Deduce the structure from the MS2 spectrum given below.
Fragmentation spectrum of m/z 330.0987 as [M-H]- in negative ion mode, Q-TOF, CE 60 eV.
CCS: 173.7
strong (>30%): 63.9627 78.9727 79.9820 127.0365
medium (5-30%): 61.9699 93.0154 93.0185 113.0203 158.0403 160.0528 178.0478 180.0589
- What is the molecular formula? C15H19F2NO3S
- Calc. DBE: 6
- SMILES: O=S(=O)(CC1CCCO1)NC1CCCc2c(F)cc(F)cc21
